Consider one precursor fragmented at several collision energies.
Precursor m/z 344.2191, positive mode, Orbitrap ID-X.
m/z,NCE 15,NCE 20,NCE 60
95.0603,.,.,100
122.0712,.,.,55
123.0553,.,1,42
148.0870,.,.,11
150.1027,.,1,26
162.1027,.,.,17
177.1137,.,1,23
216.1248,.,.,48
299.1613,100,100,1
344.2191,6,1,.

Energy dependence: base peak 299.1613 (C15H19N6O+) at low CE -> 95.0603 (C5H7N2+) at high CE.
What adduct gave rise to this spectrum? [M+H]+. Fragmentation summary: 299.1613 C15H19N6O+; 216.1248 C11H14N5+; 177.1137 C9H13N4+; 162.1027 C9H12N3+; 150.1027 C8H12N3+; 148.0870 C8H10N3+; 123.0553 C6H7N2O+; 122.0712 C6H8N3+. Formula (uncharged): C17H25N7O. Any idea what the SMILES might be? C(C(=O)N1CCCC(c2ccnc(N)n2)C1)(c1cncn1C)N(C)C.
